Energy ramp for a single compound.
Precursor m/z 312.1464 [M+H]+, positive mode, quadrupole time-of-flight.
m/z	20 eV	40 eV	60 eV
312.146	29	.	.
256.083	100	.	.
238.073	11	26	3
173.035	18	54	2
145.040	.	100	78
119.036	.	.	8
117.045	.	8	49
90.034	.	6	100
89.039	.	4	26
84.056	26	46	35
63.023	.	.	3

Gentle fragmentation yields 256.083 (C12H10N5O2+) as the main ion, while stronger fragmentation makes 90.034 (C6H4N+) the main ion.
What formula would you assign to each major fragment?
256.083 C12H10N5O2+; 238.073 C12H8N5O+; 173.035 C9H5N2O2+; 145.040 C8H5N2O+; 117.045 C7H5N2+; 90.034 C6H4N+; 84.056 C3H6N3+
Q: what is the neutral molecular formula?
C16H17N5O2
SMILES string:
CCC(C)n1nccc1NC(=O)c1n[nH]c2ccccc2c1=O
